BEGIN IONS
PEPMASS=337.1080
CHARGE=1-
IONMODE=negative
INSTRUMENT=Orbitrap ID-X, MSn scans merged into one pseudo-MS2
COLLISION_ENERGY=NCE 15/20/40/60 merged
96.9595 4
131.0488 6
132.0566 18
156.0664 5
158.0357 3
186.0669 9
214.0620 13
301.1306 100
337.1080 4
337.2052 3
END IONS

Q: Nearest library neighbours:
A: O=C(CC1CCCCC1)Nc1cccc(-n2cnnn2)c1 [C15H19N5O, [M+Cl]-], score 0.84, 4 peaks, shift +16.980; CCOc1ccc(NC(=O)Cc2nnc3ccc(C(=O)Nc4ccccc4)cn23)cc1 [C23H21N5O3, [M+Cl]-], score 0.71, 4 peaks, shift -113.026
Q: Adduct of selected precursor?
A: [M+Cl]-
Q: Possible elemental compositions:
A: C9H24Cl2N6O (-0.9 ppm), C15H18N4O3 (+2.3 ppm), C15H26O2S2 (+3.9 ppm); 15 CHNOPSFCl formulas within 5 ppm
Q: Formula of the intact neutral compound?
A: C15H18N4O3
Q: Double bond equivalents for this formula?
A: 9
Q: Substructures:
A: amide, lactam, methoxy, benzene ring, pyrazole
Q: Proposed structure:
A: COCCN1CC(C(=O)Nc2ccc3[nH]ncc3c2)CC1=O
